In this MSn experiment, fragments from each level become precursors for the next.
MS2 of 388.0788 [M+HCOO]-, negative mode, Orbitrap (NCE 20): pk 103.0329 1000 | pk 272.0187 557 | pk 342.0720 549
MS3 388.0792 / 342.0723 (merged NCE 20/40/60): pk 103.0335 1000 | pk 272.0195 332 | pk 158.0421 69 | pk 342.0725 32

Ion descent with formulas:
C15H16F2N3O5S-, minus CH2O2 gives C14H14F2N3O3S-
1. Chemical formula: C14H15F2N3O3S
2. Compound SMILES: CN=C1SC(CC(=O)Nc2ccc(OC(F)F)cc2)C(=O)N1C
